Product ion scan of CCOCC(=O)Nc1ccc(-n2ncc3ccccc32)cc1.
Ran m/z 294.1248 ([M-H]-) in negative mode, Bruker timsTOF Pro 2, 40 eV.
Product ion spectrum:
mz	relative abundance
102.0351	45
105.0459	5
116.0373	2
208.0890	100
209.0727	7
234.0713	2
248.0842	5
Ion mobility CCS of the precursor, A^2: 178.5
